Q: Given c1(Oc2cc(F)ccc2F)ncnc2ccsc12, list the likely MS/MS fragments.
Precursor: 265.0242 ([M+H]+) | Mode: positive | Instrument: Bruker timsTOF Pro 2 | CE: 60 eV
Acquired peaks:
> 30 %	70.9953 98.0062 113.0201 126.0012
5–30 %	108.9983 120.0250 136.0088 140.0306
